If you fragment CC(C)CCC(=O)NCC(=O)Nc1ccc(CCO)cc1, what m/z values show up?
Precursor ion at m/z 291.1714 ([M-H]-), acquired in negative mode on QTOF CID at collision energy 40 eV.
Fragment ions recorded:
106.0664 3
118.0663 14
134.0617 4
136.0768 100
154.0872 2
162.0796 10
163.0876 5
193.0981 88
CCS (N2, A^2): 183.4
